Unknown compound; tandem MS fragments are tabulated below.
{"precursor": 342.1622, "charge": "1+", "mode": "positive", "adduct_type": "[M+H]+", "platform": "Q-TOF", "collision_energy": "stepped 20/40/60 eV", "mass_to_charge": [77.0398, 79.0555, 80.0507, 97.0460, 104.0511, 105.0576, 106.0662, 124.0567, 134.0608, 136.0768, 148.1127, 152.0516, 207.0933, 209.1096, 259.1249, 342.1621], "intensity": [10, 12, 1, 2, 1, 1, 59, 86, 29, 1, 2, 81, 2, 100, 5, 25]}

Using [M+H]+, the arithmetic 342.1622 - 1.0073 gives 341.1549 Da for M.
Even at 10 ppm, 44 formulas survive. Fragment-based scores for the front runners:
C16H21F2N3O3 -0.5 ppm, 100%
C12H20FN9S +0.8 ppm, 100%
C19H20FN3O2 +2.8 ppm, 100%
C9H18F3N9O2 +4.0 ppm, 100%
C14H21ClFN7 +5.3 ppm, 100%
The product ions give C19H20FN3O2 and C16H21F2N3O3 the same support; formula: C19H20FN3O2 (+2.8 ppm, RDBE 11).
Which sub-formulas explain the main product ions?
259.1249 C15H16FN2O+, loss of C4H5NO
209.1096 C11H14FN2O+, loss of C8H7NO
152.0516 C8H7FNO+, loss of C11H14N2O
124.0567 C7H7FN+, loss of C12H14N2O2
Cleavage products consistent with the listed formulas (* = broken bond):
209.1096 *N(Cc1ccc(C(N)=O)cc1F)C1CC1
152.0516 *Cc1ccc(C(N)=O)cc1F
Answer: C19H20FN3O2, Fc1cc(C(N)=O)ccc1CN(C(=O)c1[nH]ccc1C1CC1)C1CC1
